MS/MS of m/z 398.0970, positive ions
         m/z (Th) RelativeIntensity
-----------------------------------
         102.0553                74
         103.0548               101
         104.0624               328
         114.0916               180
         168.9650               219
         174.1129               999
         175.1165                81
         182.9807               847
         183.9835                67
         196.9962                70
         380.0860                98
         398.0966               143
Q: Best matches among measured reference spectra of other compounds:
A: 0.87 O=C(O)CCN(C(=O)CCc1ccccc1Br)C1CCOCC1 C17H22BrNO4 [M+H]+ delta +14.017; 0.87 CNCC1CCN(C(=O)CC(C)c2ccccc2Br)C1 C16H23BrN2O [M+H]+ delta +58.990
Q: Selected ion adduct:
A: [M+H]+
Q: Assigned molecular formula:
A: C18H24BrNO4
Q: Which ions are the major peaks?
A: 380.0860 C18H23BrNO3+; 182.9807 C8H8Br+; 174.1129 C8H16NO3+; 168.9650 C7H6Br+; 114.0916 C6H12NO+; 104.0624 C8H8+; 103.0548 C8H7+; 102.0553 C4H8NO2+
Q: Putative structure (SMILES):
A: CC(CC(=O)N(CCC(=O)O)C1CCOCC1)c1ccccc1Br
Q: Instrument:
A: Bruker timsTOF Pro 2
Q: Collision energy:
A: stepped 20/40/60 eV
Q: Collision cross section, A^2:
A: 175.9
